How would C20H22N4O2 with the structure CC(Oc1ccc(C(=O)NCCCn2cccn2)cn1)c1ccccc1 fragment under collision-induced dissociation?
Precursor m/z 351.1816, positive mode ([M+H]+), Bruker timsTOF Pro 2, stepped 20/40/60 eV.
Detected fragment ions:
intense, above 30% of base peak: [105.0702 [C8H9+], 122.0243 [C6H4NO2+], 179.0825 [C9H11N2O2+], 247.1196 [C12H15N4O2+]]
moderate, 5-30%: [77.0390 [C6H5+], 103.0528 [C8H7+], 109.0754 [C6H9N2+]]
faint, below 5%: [151.0501 [C7H7N2O2+], 174.0877]
Ion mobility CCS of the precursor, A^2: 187.1
